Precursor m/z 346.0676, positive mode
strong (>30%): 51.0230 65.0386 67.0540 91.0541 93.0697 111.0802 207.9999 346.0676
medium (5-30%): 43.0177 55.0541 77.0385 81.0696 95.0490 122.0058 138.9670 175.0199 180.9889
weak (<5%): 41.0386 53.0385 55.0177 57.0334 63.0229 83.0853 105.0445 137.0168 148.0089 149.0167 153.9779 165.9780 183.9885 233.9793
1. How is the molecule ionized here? [M+H]+
2. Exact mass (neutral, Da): 345.0606
3. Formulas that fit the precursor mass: C12H11F3N5O2P (+0.2 ppm), C16H15N3O2S2 (-0.7 ppm), C8H8F5N7O3 (-1.6 ppm); 54 CHNOPSFCl formulas within 5 ppm
4. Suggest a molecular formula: C16H15N3O2S2
5. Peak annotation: 111.0802 C7H11O+; 93.0697 C7H9+; 91.0541 C7H7+
6. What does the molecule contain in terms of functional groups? amide, benzene ring, thiazole
7. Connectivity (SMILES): O=C(Nc1nc2ccc3scnc3c2s1)C1OCC2CCCC21
8. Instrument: Orbitrap ID-X, MSn scans merged into one pseudo-MS2
9. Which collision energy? NCE 20/40/45/60 merged
